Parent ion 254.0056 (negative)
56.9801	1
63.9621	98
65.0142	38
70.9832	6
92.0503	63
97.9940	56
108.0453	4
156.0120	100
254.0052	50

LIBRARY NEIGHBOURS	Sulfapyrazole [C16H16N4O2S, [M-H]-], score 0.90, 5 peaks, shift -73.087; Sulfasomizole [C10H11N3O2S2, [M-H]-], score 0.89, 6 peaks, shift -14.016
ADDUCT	[M-H]-
NEUTRAL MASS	255.0136
CANDIDATE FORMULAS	C14H3F2NO2 (-1.2 ppm), C9H9N3O2S2 (-2.9 ppm), C11H10ClNO2S (+3.1 ppm); 16 CHNOPSFCl formulas within 5 ppm
FORMULA	C9H9N3O2S2
FRAGMENTS	156.0120 C6H6NO2S-, 92.0503 C6H6N-, 63.9621 O2S-
CLASS	Benzenesulfonamides
GROUPS	aniline nitrogen; sulfonamide; benzene ring; thiazole
SMILES	O=S(=O)(Nc1nccs1)c1ccc(N)cc1
NAME	sulfathiazole
INSTRUMENT	Orbitrap ID-X, MSn scans merged into one pseudo-MS2
COLLISION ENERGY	NCE 20/30/40/60 merged
